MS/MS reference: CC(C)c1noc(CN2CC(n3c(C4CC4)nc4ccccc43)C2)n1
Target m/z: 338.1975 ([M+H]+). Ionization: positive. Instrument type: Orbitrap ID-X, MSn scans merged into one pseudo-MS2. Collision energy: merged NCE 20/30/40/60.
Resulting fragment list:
INTENSE (above 30% of base peak): m/z 55.029, 56.049, 338.197
MODERATE (5-30%): m/z 42.034, 97.076, 110.071, 111.055, 180.113, 185.107
FAINT (below 5%): m/z 68.049, 138.066, 169.076
